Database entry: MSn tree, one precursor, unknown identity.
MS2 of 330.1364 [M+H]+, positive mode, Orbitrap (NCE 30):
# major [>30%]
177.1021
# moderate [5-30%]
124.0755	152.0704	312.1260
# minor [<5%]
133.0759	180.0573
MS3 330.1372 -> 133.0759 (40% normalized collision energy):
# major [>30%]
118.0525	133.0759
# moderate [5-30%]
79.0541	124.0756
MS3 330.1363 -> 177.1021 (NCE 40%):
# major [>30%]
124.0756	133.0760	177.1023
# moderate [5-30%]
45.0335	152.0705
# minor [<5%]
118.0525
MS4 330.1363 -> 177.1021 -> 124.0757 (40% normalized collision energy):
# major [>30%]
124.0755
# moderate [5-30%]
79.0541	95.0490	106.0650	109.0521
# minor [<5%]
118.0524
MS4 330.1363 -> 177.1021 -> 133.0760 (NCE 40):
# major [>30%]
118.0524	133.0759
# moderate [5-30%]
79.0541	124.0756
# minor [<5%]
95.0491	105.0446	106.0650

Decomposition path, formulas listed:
C18H21ClN3O+ -(C10H12ClNO)-> C8H9N2+
C18H21ClN3O+ -(C8H8ClN)-> C10H13N2O+ -(C3H3N)-> C7H10NO+
C18H21ClN3O+ -(C8H8ClN)-> C10H13N2O+ -(C2H4O)-> C8H9N2+
- Neutral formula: C18H20ClN3O
- Structural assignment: c1(C(=O)N2CCNC(c3ccc(Cl)cc3)C2)cc(CC)ccn1
